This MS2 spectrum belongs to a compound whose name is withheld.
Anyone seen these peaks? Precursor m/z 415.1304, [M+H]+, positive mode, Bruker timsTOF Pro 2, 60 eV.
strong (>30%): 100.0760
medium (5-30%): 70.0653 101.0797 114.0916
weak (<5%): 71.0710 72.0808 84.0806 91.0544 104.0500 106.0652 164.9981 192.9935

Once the [M+H]+ adduct is accounted for, M = 415.1304 - 1.0073 = 414.1231 Da.
Even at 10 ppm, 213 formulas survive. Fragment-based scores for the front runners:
C21H19FN2O6 +1.0 ppm, 95%
C18H24Cl2N4O3 +1.4 ppm, 95%
C19H21F3N2O3S +1.5 ppm, 95%
Fragment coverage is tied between C19H21F3N2O3S and C21H19FN2O6; the assignment is C19H21F3N2O3S (+1.5 ppm, RDBE 9).
Fragment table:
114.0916 C6H12NO+, loss of C13H10F3NO2S
100.0760 C5H10NO+, loss of C14H12F3NO2S; methylene-morpholinium
91.0544 C7H7+, loss of C12H15F3N2O3S
70.0653 C4H8N+, loss of C15H14F3NO3S
Fragment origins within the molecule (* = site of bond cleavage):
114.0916 *CCN1CCOCC1
100.0760 *CN1CCOCC1
Match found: C19H21F3N2O3S / O=S(=O)(c1ccc(C(F)(F)F)cc1)N(CCN1CCOCC1)c1ccccc1
